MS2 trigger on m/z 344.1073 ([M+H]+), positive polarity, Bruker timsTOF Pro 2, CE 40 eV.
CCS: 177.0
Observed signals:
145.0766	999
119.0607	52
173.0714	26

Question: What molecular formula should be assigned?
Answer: C17H17N3O3S
Question: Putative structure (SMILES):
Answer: Cc1cccn2cc(CC(=O)Nc3ccccc3S(C)(=O)=O)nc12
